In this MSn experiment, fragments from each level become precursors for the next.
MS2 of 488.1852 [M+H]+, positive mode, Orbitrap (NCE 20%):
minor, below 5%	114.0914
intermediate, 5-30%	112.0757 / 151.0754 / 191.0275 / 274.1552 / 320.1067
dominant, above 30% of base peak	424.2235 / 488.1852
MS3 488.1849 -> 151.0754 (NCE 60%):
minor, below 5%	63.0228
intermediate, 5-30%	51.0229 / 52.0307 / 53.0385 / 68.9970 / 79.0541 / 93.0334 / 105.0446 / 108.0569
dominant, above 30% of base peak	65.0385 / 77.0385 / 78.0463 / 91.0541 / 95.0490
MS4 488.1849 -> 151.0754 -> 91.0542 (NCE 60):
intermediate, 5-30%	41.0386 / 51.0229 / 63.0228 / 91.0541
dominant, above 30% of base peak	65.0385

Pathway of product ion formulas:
C24H30N3O6S+ -(C15H19N3O4S)-> C9H11O2+ -(C2H4O2)-> C7H7+
Write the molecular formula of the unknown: C24H29N3O6S. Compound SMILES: N1(C(=O)Cn2c(S(=O)(=O)Cc3cc(OC)cc(OC)c3)nc3ccccc32)CC(C)OC(C)C1.
